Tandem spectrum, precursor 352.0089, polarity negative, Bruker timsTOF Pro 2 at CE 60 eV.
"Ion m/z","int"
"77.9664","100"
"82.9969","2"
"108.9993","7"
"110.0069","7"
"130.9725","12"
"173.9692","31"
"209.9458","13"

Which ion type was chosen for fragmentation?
[M-H]-
Provide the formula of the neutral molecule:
C12H16ClNO5S2
Proposed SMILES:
S(=O)(=O)(NCC1(C(=O)O)CCOCC1)c1cc(C)c(Cl)s1
